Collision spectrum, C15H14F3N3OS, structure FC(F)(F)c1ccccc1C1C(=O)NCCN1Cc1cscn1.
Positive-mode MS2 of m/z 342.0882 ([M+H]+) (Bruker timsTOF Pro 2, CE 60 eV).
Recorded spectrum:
strong (>30%): 98.0063 [C4H4NS+]
medium (5-30%): 70.9959 134.0406 140.0443 141.0463 147.0922 [C9H11N2+] 148.0560 149.0528 152.0310 [C8H4F2N+] 153.0397 154.0463 [C8H6F2N+] 159.0421 [C8H6F3+] 167.0485 168.0523 175.0671 189.0463 195.0735
weak (<5%): 166.0470 180.0624 [C10H8F2N+] 224.0759 [C11H10F2N2O+]
Collision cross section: 168.1
